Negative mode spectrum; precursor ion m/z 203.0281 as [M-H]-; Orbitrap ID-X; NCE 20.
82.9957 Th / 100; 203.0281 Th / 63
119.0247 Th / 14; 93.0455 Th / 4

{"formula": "C10H8N2OS", "class": "Organoheterocyclic compounds > Thiophenes > Thiophene carboxylic acids and derivatives", "smiles": "O=C(Nc1cccnc1)c1cccs1"}
